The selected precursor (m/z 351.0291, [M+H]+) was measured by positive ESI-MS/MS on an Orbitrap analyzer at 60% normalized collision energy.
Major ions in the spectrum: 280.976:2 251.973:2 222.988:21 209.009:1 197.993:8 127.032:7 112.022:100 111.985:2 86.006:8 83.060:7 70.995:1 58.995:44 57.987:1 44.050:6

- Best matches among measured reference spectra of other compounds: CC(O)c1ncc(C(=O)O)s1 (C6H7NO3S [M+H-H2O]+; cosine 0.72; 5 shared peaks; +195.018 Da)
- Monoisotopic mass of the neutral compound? 350.0216
- Formula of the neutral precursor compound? C12H10ClF3N4OS
- Looking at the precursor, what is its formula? C12H11ClF3N4OS+
- What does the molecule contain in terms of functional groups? amide, primary amine, pyridine, thiazole, trifluoromethyl, aryl chloride
- Structure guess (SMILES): CC(N)c1ncc(C(=O)Nc2cc(C(F)(F)F)c(Cl)cn2)s1
